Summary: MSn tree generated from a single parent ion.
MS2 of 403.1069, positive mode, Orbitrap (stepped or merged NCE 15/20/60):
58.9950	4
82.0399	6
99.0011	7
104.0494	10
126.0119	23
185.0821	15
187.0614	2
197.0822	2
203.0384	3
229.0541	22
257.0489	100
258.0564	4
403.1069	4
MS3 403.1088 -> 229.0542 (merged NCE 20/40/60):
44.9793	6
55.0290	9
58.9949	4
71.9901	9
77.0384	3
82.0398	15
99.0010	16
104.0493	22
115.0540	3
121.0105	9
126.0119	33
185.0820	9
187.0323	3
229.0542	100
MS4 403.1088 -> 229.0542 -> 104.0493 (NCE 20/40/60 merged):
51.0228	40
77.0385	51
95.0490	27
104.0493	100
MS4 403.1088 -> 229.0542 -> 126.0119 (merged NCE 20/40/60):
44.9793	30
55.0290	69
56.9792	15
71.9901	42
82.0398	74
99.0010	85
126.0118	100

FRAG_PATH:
C19H15N8OS+ -(C8H6N4O)-> C11H9N4S+
Question: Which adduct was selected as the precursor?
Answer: [M+H]+
Question: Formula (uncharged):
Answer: C19H14N8OS
Question: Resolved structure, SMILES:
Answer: O=c1cc(CSc2nnnn2-c2ccccc2)nc2nc(-c3ccccc3)[nH]n12
